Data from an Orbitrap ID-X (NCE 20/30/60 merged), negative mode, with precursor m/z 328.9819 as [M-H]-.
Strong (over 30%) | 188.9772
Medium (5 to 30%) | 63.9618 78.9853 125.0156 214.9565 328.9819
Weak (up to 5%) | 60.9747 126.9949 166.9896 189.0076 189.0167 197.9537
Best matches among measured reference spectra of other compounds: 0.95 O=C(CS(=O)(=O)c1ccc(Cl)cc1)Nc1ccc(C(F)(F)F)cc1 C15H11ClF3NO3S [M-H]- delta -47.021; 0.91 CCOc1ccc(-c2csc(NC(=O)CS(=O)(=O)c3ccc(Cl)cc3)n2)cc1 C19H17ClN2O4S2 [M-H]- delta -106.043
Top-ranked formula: C12H11ClN2O3S2
Annotated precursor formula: C12H10ClN2O3S2-
Degree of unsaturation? 8
Functional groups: amide; sulfone; benzene ring; thiazole; aryl chloride
Predicted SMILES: Cc1csc(NC(=O)CS(=O)(=O)c2ccc(Cl)cc2)n1
